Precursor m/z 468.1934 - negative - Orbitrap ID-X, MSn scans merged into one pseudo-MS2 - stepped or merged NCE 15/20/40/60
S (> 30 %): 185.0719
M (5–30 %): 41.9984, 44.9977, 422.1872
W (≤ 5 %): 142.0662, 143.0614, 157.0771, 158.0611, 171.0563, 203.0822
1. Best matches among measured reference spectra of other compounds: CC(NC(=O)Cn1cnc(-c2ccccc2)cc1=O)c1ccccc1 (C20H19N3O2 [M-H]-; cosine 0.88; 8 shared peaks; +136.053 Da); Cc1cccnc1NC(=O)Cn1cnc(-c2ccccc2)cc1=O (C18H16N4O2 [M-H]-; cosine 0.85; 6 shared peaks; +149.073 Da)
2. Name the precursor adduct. [M+HCOO]-
3. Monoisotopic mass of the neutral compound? 423.1947
4. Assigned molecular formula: C27H25N3O2
5. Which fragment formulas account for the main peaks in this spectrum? 422.1872 C27H24N3O2-; 185.0719 C11H9N2O-; 171.0563 C10H7N2O-; 143.0614 C9H7N2-; 41.9984 CNO-
6. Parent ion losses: CH2O2 (formic acid from the adduct) to 422.1872
7. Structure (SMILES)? O=C(Cn1cnc(-c2ccccc2)cc1=O)NCCC(c1ccccc1)c1ccccc1
